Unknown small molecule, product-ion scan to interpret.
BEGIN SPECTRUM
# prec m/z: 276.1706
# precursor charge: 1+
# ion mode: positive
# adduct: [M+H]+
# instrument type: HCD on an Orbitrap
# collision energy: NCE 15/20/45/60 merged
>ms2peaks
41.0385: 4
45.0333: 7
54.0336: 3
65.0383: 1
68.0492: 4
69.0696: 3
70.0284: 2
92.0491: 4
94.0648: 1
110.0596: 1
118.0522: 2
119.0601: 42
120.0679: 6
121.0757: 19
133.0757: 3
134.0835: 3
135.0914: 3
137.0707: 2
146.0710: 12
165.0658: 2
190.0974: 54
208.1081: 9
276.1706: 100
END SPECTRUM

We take [M+H]+, so the intact neutral weighs 276.1706 - 1.0073 = 275.1633 Da.
At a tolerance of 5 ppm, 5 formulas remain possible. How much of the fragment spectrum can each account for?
C15H21N3O2 -0.2 ppm, 95%
C8H21N9S -2.7 ppm, 32%
C10H22ClN7 +2.9 ppm, 37%
C12H22FN3O3 -4.3 ppm, 14%
m/z 45.0333 fits C15H21N3O2 (as C2H5O+) and rules out C10H22ClN7.
Formula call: C15H21N3O2 | -0.2 ppm | RDBE 7
Candidate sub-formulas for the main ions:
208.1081 C10H14N3O2+, loss of C5H8
190.0974 C10H12N3O+, loss of C5H10O
146.0710 C8H8N3+, loss of C7H14O2
121.0757 C7H9N2+, loss of C8H13NO2
120.0679 C7H8N2+, loss of C8H14NO2
119.0601 C7H7N2+, loss of C8H15NO2
45.0333 C2H5O+, loss of C13H17N3O
What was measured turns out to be c1cnc(C2CC2)nc1C(=O)N1CCOCC1(C)CC, i.e. C15H21N3O2.
